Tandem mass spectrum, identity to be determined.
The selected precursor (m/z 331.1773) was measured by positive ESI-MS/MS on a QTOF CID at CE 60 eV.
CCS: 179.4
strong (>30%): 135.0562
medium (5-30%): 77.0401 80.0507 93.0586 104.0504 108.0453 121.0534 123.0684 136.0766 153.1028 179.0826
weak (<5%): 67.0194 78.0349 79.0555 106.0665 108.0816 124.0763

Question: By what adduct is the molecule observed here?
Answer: [M+H]+
Question: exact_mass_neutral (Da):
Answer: 330.1692
Question: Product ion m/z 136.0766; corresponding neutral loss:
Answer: C9H13N3O2
Question: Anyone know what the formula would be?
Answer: C17H22N4O3
Question: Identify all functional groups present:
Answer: amide; methoxy; pyridine; pyrazole
Question: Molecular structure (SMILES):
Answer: COc1ccc(CCNC(=O)c2n[nH]c3c2CC(C)OC3C)cn1
